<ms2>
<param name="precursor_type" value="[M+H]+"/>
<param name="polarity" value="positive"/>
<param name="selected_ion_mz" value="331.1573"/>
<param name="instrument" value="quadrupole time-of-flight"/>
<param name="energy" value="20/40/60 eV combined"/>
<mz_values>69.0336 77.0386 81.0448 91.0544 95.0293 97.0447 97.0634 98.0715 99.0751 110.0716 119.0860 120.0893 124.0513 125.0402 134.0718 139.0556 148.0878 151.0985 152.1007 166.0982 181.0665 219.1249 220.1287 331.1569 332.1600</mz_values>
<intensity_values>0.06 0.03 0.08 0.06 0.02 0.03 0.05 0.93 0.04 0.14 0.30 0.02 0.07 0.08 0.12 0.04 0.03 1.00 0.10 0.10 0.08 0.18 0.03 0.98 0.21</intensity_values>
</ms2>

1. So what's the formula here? C17H19FN4O2
2. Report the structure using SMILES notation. Cc1cc(NC(=O)CCCOc2ccccc2F)n(CCC#N)n1
